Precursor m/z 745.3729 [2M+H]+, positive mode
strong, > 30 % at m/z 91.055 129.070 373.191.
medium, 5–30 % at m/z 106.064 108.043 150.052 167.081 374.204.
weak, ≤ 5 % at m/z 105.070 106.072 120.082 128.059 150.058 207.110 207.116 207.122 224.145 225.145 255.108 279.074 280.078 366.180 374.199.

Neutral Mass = 372.1838
Formula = C24H24N2O2
Groups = amide; benzene ring; pyridine
Smiles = O=C(CCc1ccc(=O)[nH]c1)NC(c1ccccc1)C1CC1c1ccccc1
Instrument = Bruker timsTOF Pro 2
Collision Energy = 60 eV
Ccs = 276.4
